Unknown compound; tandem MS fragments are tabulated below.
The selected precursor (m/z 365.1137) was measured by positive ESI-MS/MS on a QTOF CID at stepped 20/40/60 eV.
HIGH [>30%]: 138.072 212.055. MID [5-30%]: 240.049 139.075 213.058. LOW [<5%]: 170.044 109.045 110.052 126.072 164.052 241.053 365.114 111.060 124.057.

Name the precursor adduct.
[M+H]+
Candidate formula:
C18H18F2N2O2S
Best-matching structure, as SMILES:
O=C(CSCC(=O)Nc1ccc(C)c(F)c1)Nc1ccc(C)c(F)c1
